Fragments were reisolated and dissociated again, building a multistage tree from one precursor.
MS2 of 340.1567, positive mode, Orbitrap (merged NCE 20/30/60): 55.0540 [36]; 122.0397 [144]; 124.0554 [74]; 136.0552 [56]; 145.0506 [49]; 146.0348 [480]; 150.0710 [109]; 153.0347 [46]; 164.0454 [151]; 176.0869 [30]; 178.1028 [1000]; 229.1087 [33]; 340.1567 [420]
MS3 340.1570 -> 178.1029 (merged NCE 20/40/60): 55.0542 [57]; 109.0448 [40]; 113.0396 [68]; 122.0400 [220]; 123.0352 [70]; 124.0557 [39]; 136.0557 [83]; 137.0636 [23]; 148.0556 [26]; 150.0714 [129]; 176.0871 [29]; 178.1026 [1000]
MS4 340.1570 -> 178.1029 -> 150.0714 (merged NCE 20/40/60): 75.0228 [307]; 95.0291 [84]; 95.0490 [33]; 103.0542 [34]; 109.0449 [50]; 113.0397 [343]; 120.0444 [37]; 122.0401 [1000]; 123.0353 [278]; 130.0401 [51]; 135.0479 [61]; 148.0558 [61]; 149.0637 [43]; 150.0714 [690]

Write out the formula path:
C18H19FN5O+ -(C7H6N4O)-> C11H13FN+ -(C2H4)-> C9H9FN+
What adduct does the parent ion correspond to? [M+H]+. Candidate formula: C18H18FN5O. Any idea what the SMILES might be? O=C(NC1CCCN(c2ccccc2F)C1)c1cnn2cccnc12.
